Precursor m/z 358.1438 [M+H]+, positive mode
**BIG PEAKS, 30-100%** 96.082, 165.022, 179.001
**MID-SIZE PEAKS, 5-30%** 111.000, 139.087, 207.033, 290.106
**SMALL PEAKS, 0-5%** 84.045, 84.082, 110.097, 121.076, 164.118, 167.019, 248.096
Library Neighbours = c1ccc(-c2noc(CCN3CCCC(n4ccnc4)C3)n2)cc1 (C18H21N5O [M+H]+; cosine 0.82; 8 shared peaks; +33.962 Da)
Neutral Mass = 357.1356
Candidate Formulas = C18H20ClN5O (+2.5 ppm), C15H24ClN5OS (-7.0 ppm), C19H15N7O (+7.6 ppm), C12H19N7O6 (-8.8 ppm); 69 CHNOPSFCl formulas within 10 ppm
Formula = C18H20ClN5O
Precursor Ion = C18H21ClN5O+
Groups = tertiary amine, benzene ring, piperidine, imidazole, aryl chloride
Smiles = n1ccn(C2CCN(CCc3nc(-c4cccc(Cl)c4)no3)CC2)c1
Name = 1-{2-[3-(3-chlorophenyl)-1,2,4-oxadiazol-5-yl]ethyl}-4-(1H-imidazol-1-yl)piperidine
Instrument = Bruker timsTOF Pro 2
Collision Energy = 40 eV
Ccs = 180.2
